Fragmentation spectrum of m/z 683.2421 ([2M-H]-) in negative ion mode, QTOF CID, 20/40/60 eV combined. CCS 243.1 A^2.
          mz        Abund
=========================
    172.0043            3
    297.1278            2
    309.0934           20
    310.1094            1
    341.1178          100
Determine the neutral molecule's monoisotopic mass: 342.1249. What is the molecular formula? C15H22N2O5S. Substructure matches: carboxylic acid, methoxy, sulfonamide, pyridine, piperidine. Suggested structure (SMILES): COc1cncc(S(=O)(=O)N2CCCCC2CCCC(=O)O)c1.
